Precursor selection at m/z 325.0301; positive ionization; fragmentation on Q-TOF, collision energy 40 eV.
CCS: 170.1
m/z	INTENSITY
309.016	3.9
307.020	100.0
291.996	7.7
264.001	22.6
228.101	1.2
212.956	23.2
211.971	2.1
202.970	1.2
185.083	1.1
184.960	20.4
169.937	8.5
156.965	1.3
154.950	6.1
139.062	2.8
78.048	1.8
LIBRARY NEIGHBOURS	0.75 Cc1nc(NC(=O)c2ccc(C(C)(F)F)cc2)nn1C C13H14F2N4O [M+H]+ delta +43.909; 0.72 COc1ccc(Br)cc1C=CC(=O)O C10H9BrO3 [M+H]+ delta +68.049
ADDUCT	[M+H]+
FORMULA	C12H13BrN4O2
FRAGMENTS	307.020 C12H12BrN4O+, 291.996 C11H9BrN4O+, 212.956 C8H6BrO2+, 184.960 C7H6BrO+, 154.950 C6H4Br+
SMILES	COc1cc(Br)cc(C(=O)Nc2nc(C)n(C)n2)c1
